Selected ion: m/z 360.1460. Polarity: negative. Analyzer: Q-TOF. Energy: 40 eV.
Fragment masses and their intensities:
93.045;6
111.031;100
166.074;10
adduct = [M-H]-
formula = C20H19N5O2
smiles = NC(=O)c1cn(C2CN(C(=O)C(c3ccccc3)c3ccccc3)C2)nn1
